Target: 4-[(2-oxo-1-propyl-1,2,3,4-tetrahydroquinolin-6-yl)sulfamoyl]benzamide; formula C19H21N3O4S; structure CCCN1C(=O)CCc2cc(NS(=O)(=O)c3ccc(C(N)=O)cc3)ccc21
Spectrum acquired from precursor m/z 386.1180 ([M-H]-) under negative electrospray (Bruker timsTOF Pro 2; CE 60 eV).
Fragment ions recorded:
large (30-100%): m/z 120.046 136.041 184.008
medium (5-30%): m/z 93.034 160.064 250.100 278.094 279.100
small (0-5%): m/z 118.030 203.118 299.050 314.062
